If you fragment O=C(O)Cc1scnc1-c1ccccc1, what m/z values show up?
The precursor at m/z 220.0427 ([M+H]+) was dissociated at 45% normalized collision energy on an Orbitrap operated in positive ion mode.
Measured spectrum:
{"mz": [58.9948, 103.0540, 147.0261, 174.0372, 175.0451, 220.0427], "rel": [2, 2, 100, 41, 9, 8]}
